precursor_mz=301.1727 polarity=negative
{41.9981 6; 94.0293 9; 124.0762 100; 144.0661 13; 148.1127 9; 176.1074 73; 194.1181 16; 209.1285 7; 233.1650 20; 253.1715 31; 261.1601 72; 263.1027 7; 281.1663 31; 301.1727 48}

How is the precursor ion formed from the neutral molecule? [M-H]-
Based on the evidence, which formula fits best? C15H24F2N2O2
What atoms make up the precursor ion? C15H23F2N2O2-
Major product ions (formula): 281.1663 C15H22FN2O2-, 261.1601 C15H21N2O2-, 253.1715 C14H22FN2O-, 233.1650 C14H21N2O-, 194.1181 C11H16NO2-, 176.1074 C11H14NO-, 148.1127 C10H14N-, 124.0762 C7H10NO-
Which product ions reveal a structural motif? 41.9981 = cyanate
Proposed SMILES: CC(C)NC(=O)C1CCCC(NC(=O)C2C(C)C2(F)F)C1
MS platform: Orbitrap ID-X
Collision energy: NCE 20
